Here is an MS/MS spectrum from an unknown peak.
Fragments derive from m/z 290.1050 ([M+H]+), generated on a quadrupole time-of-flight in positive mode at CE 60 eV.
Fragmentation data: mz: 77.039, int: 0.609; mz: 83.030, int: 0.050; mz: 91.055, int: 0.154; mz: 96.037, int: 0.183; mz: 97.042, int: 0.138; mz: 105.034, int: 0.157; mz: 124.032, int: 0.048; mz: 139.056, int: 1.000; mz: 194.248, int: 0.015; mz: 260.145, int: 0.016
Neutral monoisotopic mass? 289.0975. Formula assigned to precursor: C13H13FN5O2+. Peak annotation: 139.056 C8H8FO+; 96.037 C6H5F+; 83.030 C5H4F+. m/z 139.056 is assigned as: C8H8FO+. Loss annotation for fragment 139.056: C5H5N5O. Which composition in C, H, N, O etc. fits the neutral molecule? C13H12FN5O2. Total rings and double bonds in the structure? 10. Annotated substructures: methoxy; benzene ring; pyrazole; aryl fluoride. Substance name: 3-[(3-fluoro-4-methoxyphenyl)methyl]-7-methyl-3H,4H,7H-pyrazolo[3,4-d][1,2,3]triazin-4-one. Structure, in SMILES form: Fc1cc(Cn2nnc3c(cnn3C)c2=O)ccc1OC.
